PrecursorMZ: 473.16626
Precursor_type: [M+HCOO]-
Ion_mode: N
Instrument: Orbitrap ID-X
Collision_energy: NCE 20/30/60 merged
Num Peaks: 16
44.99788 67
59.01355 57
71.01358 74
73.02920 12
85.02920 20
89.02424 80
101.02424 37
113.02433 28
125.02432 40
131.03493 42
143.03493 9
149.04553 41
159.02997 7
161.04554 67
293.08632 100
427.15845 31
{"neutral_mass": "428.1682", "precursor_ion": "C21H29O12-", "fragments": "293.08632 C11H17O9-, 89.02424 C3H5O3-, 71.01358 C3H3O2-", "diagnostic_ions": "113.02433 = hexuronic-acid or hexose ring fragment; 59.01355 = acetate or sugar cross-ring ion", "formula": "C20H28O10", "rdbe": "7", "class": "Lipids and lipid-like molecules > Fatty Acyls > Fatty acyl glycosides", "np_class": "Shikimates and Phenylpropanoids; Phenylpropanoids (C6-C3); Cinnamic acids and derivatives", "groups": "alcohol, glycoside, benzene ring", "smiles": "OCC1OC(OCC2OC(OCC=Cc3ccccc3)C(O)C(O)C2O)C(O)C1O", "name": "Rosarin", "main_genus": "Rhodiola"}
